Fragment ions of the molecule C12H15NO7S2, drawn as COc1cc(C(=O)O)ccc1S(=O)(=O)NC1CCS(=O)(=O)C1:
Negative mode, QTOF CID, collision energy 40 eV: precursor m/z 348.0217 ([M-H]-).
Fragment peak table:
strong (>30%): 197.990 289.007 78.985
medium (5-30%): 171.000 170.004 208.043 168.996
weak (<5%): 139.994 304.034 140.999 89.027 90.034 134.027 107.038 106.041
Ion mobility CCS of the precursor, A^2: 196.4
